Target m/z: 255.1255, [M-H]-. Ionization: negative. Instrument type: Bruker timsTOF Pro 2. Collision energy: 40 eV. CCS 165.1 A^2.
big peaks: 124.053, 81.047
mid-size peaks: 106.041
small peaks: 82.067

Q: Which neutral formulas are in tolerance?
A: C6H18ClFN8 (+0.3 ppm), C14H16N4O (+1.4 ppm), C14H24S2 (+3.3 ppm), C12H21N2O2P (-5.0 ppm), C7H13FN10 (+7.4 ppm); 14 CHNOPSFCl formulas within 10 ppm
Q: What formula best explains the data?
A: C14H16N4O
Q: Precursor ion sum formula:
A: C14H15N4O-
Q: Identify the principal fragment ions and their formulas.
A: 124.053 C5H6N3O-; 106.041 C5H4N3-; 81.047 C4H5N2-
Q: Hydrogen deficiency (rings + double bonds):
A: 9
Q: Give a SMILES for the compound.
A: Cc1[nH]cnc1C(=O)NC1Cc2ccccc2C1N
